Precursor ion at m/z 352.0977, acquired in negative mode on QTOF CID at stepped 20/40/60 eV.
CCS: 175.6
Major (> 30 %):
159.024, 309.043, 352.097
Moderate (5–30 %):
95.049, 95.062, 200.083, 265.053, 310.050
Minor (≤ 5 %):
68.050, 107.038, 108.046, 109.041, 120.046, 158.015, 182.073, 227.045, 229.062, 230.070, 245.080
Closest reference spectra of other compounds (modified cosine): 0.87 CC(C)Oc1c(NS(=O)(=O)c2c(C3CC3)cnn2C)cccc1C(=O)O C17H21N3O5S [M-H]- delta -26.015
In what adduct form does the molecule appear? [M-H]-
Predicted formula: C15H19N3O5S
SMILES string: Cc1cnn(C)c1S(=O)(=O)Nc1cccc(C(=O)O)c1OC(C)C
